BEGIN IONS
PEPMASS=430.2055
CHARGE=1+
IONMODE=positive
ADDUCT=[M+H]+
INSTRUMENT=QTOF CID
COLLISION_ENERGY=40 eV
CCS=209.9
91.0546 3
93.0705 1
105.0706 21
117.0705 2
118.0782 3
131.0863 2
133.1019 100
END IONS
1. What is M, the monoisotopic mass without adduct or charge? 429.1974
2. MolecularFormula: C24H31NO4S
3. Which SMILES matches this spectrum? c1(C)cccc(C)c1OCC(=O)N(Cc1ccc(C(C)C)cc1)C1CCS(=O)(=O)C1
